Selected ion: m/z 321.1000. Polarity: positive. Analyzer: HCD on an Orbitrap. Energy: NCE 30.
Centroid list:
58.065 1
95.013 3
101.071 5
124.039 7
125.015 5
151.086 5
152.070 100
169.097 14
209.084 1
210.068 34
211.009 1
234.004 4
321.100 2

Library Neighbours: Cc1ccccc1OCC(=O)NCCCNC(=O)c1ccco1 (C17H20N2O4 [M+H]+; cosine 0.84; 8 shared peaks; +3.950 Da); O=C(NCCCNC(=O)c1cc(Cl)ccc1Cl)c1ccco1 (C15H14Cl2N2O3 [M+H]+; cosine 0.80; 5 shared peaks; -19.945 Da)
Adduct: [M+H]+
Formula: C16H17ClN2O3
Name: N-(3-{[(4-chlorophenyl)acetyl]amino}propyl)furan-2-carboxamide
Smiles: O=C(Cc1ccc(Cl)cc1)NCCCNC(=O)c1ccco1
